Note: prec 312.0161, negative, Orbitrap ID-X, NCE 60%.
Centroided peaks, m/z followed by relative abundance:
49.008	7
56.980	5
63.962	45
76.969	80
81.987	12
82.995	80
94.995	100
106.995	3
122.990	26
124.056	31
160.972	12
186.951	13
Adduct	[M-H]-
Formula	C13H12FNO3S2
Smiles	N(C(=O)CS(=O)(=O)c1cccs1)c1cc(F)ccc1C
